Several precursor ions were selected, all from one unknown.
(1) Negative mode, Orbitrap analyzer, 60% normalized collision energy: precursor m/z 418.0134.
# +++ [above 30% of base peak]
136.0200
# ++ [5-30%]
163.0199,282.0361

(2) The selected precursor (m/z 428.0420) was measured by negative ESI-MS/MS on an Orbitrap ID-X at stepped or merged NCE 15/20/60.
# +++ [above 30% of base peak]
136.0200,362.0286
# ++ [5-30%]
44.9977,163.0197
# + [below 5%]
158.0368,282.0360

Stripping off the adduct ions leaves 383.0440 from 418.0134 as [M+Cl]-, 383.0438 from 428.0420 as [M+HCOO]-.
1. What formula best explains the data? C17H12F3NO4S
2. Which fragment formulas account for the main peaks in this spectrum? from the [M+Cl]- precursor, 163.0199 C9H4FO2-, 136.0200 C7H3FNO-
3. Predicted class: Organooxygen compounds / Ethers
4. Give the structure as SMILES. CS(=O)(=O)c1ccc(Oc2cc(F)cc(C#N)c2)c2c1C(O)C(F)(F)C2
